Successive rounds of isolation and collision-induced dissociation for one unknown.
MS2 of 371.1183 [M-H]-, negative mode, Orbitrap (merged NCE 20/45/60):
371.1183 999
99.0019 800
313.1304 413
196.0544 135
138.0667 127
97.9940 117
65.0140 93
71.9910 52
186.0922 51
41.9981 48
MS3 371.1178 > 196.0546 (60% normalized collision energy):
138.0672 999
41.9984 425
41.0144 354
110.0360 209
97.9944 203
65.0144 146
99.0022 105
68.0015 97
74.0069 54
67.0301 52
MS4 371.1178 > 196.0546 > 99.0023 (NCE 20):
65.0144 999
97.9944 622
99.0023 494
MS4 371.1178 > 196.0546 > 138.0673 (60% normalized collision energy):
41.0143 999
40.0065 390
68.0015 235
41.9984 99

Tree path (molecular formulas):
C18H19N4O3S- -(C10H9NO2)-> C8H10N3OS- -(C5H7NO)-> C3H3N2S-
C18H19N4O3S- -(C10H9NO2)-> C8H10N3OS- -(C2H2S)-> C6H8N3O-
Question: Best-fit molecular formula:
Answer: C18H20N4O3S
Question: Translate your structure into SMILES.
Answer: CC(=O)NCc1ccc(C(=O)N2CCCC2C(=O)Nc2nccs2)cc1
